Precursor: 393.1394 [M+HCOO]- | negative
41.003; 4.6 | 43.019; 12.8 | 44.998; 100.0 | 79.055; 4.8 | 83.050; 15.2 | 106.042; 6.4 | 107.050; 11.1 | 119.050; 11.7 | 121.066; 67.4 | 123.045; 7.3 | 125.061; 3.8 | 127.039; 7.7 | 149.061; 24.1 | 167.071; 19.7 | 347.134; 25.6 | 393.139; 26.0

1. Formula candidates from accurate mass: C16H23ClF2N2O2 (-1.2 ppm), C19H22ClFN2O (+2.1 ppm), C15H24O9 (-2.4 ppm), C13H23F3O7 (+4.6 ppm); 36 CHNOPSFCl formulas within 5 ppm
2. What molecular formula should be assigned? C15H24O9
3. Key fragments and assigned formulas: 347.134 C15H23O9-; 167.071 C9H11O3-; 149.061 C9H9O2-; 121.066 C8H9O-; 119.050 C8H7O-; 83.050 C5H7O-; 44.998 CHO2-; 43.019 C2H3O-
4. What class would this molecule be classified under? Prenol lipids
5. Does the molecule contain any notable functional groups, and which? alcohol; glycoside
6. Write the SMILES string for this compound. CC1(O)CC(O)C2C=COC(OC3OC(CO)C(O)C(O)C3O)C21
7. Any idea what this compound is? Ajugol
8. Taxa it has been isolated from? Rehmannia glutinosa, Verbascum thapsus and others
9. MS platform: Orbitrap ID-X, MSn scans merged into one pseudo-MS2
10. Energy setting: merged NCE 20/30/40/60
